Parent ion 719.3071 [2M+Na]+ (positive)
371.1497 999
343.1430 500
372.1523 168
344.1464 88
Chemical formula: C20H20N4O2. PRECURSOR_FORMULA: C40H40N8NaO4+. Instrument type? Bruker timsTOF Pro 2. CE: stepped 20/40/60 eV. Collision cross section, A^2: 270.3.
